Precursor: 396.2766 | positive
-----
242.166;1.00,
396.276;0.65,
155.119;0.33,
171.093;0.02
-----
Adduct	[M+H]+
Candidate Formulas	C20H34FN5O2 (-0.8 ppm), C23H33N5O (+2.1 ppm), C19H38FNO6 (+2.5 ppm), C19H39ClFN3O2 (-5.5 ppm), C20H37N5OS (-6.5 ppm); 24 CHNOPSFCl formulas within 10 ppm
Formula	C23H33N5O
Fragments	242.166 C15H20N3+; 155.119 C8H15N2O+
Smiles	CC1(C)Cc2c(cnn2-c2ccccc2)CN(C(=O)NCCC2CCC(N)C2)C1
Instrument	Bruker timsTOF Pro 2
Collision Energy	20 eV
Ccs	194.9
